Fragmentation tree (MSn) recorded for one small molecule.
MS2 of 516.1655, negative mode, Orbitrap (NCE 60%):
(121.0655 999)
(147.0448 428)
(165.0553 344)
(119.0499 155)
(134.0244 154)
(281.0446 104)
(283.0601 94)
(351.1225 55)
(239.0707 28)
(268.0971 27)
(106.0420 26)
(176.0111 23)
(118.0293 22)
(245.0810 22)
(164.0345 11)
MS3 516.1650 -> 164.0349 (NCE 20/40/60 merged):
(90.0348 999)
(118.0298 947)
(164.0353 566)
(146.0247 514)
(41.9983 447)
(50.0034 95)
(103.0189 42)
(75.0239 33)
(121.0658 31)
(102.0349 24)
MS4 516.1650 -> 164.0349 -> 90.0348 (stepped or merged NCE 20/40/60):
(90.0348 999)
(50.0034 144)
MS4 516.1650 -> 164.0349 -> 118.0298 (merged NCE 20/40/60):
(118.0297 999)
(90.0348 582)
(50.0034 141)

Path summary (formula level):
C29H26NO8- -(C21H20O5)-> C8H6NO3- -(C2H2O3)-> C6H4N-
C29H26NO8- -(C21H20O5)-> C8H6NO3- -(CH2O2)-> C7H4NO-
ADDUCT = [M-H]-
FORMULA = C29H27NO8
CLASS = Benzenoids > Benzene and substituted derivatives > Benzophenones
SMILES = C(=O)(O)CCc1cc(C(=O)c2ccc(OC3CCCC3)cc2O)ccc1OCc1ccc2c(=O)[nH]oc2c1
